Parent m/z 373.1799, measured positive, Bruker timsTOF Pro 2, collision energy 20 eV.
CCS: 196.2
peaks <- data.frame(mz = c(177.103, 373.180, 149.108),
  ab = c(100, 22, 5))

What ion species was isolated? [M+H]+
What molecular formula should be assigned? C20H25ClN4O
Canonical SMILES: CCCn1ncc(C(=O)NC2CCN(c3cccc(Cl)c3)C2)c1C1CC1
